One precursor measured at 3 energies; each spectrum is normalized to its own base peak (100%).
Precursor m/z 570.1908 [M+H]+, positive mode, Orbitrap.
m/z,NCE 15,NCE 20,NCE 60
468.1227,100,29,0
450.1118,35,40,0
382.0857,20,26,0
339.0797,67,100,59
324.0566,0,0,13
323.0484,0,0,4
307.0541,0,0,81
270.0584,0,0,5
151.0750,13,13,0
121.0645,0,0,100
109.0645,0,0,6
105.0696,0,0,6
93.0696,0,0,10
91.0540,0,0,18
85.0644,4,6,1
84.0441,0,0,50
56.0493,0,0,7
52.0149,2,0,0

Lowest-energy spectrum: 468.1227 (C23H22N3O6S+) on top. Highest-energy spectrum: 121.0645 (C8H9O+) on top.
Question: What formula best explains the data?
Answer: C28H31N3O8S
Question: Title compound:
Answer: Firsocostat
Question: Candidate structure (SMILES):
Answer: COc1ccccc1C(Cn1c(=O)n(C(C)(C)C(=O)O)c(=O)c2c(C)c(-c3ncco3)sc21)OC1CCOCC1
